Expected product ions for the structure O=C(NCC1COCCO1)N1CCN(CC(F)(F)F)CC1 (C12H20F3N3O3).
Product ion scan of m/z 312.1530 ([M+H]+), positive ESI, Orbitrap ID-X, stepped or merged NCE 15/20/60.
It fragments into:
42.0339  2; 44.0496  11; 56.0495  2; 70.0288  6; 99.0441  3
106.0463  5; 110.0213  2; 126.0526  16; 153.0635  7; 167.0793  3
169.0947  100; 195.0740  4; 312.1530  11
